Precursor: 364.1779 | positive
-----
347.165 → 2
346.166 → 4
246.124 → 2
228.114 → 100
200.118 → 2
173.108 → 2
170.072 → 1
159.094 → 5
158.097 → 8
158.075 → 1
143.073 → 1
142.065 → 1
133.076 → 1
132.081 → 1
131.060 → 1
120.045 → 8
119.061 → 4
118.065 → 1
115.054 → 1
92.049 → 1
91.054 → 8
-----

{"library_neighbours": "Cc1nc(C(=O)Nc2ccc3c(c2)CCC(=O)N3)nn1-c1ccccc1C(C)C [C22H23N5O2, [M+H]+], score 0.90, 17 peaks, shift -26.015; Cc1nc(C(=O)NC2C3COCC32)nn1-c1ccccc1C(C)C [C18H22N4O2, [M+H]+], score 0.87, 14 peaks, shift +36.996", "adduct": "[M+H]+", "formula": "C20H21N5O2", "name": "N-(4-carbamoylphenyl)-5-methyl-1-[2-(propan-2-yl)phenyl]-1H-1,2,4-triazole-3-carboxamide", "smiles": "Cc1nc(C(=O)Nc2ccc(C(N)=O)cc2)nn1-c1ccccc1C(C)C", "instrument": "Bruker timsTOF Pro 2", "collision_energy": "40 eV", "ccs": "199.5"}
